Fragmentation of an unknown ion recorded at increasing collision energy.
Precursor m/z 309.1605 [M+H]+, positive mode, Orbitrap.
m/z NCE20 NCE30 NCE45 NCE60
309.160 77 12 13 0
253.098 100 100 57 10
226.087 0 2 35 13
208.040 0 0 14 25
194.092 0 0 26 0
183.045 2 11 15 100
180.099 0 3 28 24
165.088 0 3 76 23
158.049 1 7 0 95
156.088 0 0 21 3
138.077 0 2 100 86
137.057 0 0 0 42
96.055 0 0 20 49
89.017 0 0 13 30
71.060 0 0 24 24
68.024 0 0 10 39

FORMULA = C12H20N8S
SMILES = CCNc1nc(NC(C)(C)C)nc(-n2cnc(SC)n2)n1
NAME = N2-TERT-BUTYL-N4-ETHYL-6-[3-(METHYLSULFANYL)-1H-1,2,4-TRIAZOL-1-YL]-1,3,5-TRIAZINE-2,4-DIAMINE
